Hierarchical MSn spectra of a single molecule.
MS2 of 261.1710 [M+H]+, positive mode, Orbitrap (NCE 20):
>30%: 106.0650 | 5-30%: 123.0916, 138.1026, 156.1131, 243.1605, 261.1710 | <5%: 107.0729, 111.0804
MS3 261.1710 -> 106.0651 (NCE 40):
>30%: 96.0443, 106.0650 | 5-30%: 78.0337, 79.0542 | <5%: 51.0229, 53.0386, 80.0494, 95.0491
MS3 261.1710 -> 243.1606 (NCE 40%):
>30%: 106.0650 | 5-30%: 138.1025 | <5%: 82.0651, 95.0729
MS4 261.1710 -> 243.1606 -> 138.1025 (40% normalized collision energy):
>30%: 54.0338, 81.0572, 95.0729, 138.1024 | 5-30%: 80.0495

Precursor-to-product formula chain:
C14H21N4O+ -(C7H13N3O)-> C7H8N+
C14H21N4O+ -(H2O)-> C14H19N4+ -(C7H7N)-> C7H12N3+
What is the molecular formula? C14H20N4O
SMILES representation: c1(CC(O)C(C)C)cn(C(C)c2ccccn2)nn1
